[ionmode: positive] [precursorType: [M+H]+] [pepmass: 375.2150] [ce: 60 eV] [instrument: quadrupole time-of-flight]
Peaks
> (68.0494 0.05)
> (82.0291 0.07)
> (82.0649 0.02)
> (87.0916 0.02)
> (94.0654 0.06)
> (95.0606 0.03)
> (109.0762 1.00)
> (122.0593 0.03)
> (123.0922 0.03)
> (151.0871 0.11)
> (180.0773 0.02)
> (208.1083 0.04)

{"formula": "C18H26N6O3", "smiles": "n1(C)c(N2CCC(NC(=O)CCc3cn(C)nc3C)C2)cc(=O)n(C)c1=O"}
